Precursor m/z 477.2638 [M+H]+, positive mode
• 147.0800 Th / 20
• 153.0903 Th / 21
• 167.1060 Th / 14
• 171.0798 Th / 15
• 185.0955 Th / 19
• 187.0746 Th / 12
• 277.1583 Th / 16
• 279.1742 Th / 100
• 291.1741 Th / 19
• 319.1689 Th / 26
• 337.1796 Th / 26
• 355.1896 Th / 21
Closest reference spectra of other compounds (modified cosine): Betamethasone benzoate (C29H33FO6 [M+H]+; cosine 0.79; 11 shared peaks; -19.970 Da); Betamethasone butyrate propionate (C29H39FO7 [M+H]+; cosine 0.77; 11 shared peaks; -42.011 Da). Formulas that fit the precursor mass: C14H38FN10O3PS (-1.1 ppm), C27H37FO6 (-1.9 ppm), C28H41FOS2 (-3.7 ppm); 81 CHNOPSFCl formulas within 5 ppm. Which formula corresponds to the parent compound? C27H37FO6. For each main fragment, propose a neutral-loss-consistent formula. 355.1896 C22H27O4+; 337.1796 C22H25O3+; 319.1689 C22H23O2+; 153.0903 C9H13O2+; 147.0800 C10H11O+. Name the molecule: Betamethasone valerate. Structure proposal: CCCCC(=O)OC1(C(=O)CO)C(C)CC2C3CCC4=CC(=O)C=CC4(C)C3(F)C(O)CC21C. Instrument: Orbitrap ID-X. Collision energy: 20% (normalized).
